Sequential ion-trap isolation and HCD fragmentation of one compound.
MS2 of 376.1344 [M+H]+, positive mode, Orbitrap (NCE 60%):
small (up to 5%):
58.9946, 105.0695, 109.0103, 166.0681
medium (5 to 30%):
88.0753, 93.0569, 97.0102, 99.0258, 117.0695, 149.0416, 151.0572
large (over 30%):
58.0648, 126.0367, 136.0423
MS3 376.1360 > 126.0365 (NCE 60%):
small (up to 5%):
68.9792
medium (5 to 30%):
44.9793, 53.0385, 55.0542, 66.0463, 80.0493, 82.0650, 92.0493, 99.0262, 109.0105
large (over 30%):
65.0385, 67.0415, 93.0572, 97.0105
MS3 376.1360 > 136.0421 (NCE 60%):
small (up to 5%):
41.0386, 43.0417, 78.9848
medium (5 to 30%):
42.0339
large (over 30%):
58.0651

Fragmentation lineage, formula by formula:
C15H26N3O4S2+ -(C9H18N2O4S)-> C6H8NS+
C15H26N3O4S2+ -(C11H16N2O2S)-> C4H10NO2S+
Neutral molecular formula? C15H25N3O4S2
Give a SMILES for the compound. CC(C)(NS(C)(=O)=O)C(=O)NCC(c1cccs1)N1CCOCC1
